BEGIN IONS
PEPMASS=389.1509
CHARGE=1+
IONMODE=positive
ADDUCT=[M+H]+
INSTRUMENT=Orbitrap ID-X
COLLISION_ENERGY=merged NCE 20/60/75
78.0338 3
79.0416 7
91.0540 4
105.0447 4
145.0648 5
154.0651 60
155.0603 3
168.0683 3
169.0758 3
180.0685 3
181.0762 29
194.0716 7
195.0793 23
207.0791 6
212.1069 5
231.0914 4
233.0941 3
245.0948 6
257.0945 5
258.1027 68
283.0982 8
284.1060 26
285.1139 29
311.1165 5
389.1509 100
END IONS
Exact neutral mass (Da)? 388.1436. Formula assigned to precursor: C24H17N6+. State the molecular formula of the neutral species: C24H16N6. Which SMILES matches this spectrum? c12ccc(-c3ccc4nc(-c5ccncc5)[nH]c4c3)cc1[nH]c(-c1ccncc1)n2. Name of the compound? Ridinilazole.
